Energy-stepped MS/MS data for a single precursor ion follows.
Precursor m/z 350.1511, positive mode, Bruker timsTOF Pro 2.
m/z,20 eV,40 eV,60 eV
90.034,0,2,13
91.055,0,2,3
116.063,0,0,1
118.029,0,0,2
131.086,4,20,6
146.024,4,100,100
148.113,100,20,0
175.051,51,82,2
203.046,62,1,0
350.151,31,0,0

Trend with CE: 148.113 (C10H14N+) dominant early, 146.024 (C8H4NO2+) dominant late.
Which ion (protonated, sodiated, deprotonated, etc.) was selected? [M+H]+
Fragment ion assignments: 203.046 C10H7N2O3+, 175.051 C9H7N2O2+, 148.113 C10H14N+, 146.024 C8H4NO2+, 131.086 C10H11+
Neutral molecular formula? C20H19N3O3
Which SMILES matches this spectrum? C1(C)c2ccccc2CCN1C(=O)Cn1c(=O)[nH]c2ccccc2c1=O
